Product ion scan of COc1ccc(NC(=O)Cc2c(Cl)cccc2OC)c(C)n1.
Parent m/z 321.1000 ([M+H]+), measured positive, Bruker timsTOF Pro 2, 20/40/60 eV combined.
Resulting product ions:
big peaks (>30%)	321.1007 [C16H18ClN2O3+]
mid-size peaks (5-30%)	124.0639 [C6H8N2O+] 125.0159 [C7H6Cl+] 139.0873 [C7H11N2O+] 150.0432 [C7H6N2O2+] 155.0266 [C8H8ClO+] 165.0667 [C8H9N2O2+]
small peaks (<5%)	95.0611 [C5H7N2+] 96.0692 [C5H8N2+] 123.0566 147.0559 [C8H7N2O+]
